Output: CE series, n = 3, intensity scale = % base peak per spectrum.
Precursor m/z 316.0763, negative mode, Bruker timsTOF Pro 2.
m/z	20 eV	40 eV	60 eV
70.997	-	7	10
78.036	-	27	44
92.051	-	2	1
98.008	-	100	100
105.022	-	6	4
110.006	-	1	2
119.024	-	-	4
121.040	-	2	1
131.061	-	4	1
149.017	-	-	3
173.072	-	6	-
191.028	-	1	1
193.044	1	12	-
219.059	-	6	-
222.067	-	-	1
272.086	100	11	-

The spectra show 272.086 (C14H14N3OS-) as the strongest signal at low energy, with 98.008 (C4H4NS-) taking its place at high energy.
Which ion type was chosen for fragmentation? [M-H]-. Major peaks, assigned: 272.086 C14H14N3OS-, 193.044 C9H9N2OS-, 98.008 C4H4NS-, 78.036 C5H4N-. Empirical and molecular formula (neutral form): C15H15N3O3S. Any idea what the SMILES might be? Cc1csc(C(NC(=O)c2cccc(C(=O)O)n2)C2CC2)n1.
